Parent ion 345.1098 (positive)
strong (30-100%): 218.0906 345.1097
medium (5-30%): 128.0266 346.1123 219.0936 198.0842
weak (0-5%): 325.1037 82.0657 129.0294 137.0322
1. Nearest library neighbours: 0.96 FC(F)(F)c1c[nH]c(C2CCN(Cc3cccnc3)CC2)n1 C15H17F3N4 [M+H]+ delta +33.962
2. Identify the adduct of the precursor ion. [M+H]+
3. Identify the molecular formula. C15H16ClF3N4
4. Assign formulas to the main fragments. 325.1037 C15H16ClF2N4+, 218.0906 C9H11F3N3+, 198.0842 C9H10F2N3+, 128.0266 C6H7ClN+
5. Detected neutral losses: FH (hydrogen fluoride) to 325.1037
6. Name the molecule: 3-chloro-5-({4-[5-(trifluoromethyl)-1H-imidazol-2-yl]piperidin-1-yl}methyl)pyridine
7. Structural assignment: FC(F)(F)c1cnc(C2CCN(Cc3cncc(Cl)c3)CC2)[nH]1
8. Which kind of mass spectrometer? Bruker timsTOF Pro 2
9. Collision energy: 20 eV
10. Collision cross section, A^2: 173.8
